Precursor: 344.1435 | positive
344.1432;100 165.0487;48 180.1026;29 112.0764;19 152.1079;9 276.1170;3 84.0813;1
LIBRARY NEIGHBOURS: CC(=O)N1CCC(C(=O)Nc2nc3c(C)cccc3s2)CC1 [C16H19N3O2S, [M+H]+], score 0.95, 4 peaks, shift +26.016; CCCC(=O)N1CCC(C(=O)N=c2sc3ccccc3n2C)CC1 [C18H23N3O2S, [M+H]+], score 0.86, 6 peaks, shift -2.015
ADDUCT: [M+H]+
FORMULA: C18H21N3O2S
FRAGMENTS: 276.1170 C14H18N3OS+, 180.1026 C10H14NO2+, 165.0487 C8H9N2S+, 152.1079 C9H14NO+, 112.0764 C6H10NO+
SMILES: Cn1c(=NC(=O)C2CCN(C(=O)C3CC3)CC2)sc2ccccc21
INSTRUMENT: Bruker timsTOF Pro 2
COLLISION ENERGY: 20 eV
CCS: 170.8
